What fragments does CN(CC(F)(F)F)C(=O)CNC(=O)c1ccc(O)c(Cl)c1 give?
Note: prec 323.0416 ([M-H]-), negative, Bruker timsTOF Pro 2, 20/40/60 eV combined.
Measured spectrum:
125.988 (20)[C6H3ClO-] 126.996 (22)[C6H4ClO-] 146.025 (5)[C8H4NO2-] 151.991 (3)[C7H3ClNO-] 153.983 (6)[C7H3ClO2-] 166.006 (2)[C8H5ClNO-] 182.002 (39)[C8H5ClNO2-] 206.997 (2)[C9H4ClN2O2-] 209.997 (24)[C9H5ClNO3-] 303.037 (3)[C12H10ClF2N2O3-] 323.042 (100)[C12H11ClF3N2O3-].
Ion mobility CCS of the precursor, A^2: 171.3
